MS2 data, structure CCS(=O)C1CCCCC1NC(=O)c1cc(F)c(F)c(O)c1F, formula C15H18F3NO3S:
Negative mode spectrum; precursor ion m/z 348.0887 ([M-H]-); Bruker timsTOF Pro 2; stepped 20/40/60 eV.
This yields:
270.0747 999 C13H11F3NO2-
348.0885 333 C15H17F3NO3S-
320.0568 296 C13H13F3NO3S-
222.0367 289 C11H6F2NO2-
147.0062 269 C6H2F3O-
251.0755 185
196.0211 167 C9H4F2NO2-
319.0492 124 C13H12F3NO3S-
242.0429 122 C11H7F3NO2-
208.0213 114 C10H4F2NO2-
250.0682 110 C13H10F2NO2-
145.9983 100 C6HF3O-
127.0004 91 C6HF2O-
202.0305 77
154.0108 56 C7H2F2NO-
231.0694 53
182.0057 42 C8H2F2NO2-
300.0514 35 C13H12F2NO3S-
